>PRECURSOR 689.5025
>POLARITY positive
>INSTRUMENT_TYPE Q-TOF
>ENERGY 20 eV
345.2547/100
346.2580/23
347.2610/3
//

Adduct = [2M+H]+
Formula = C21H32N2O2
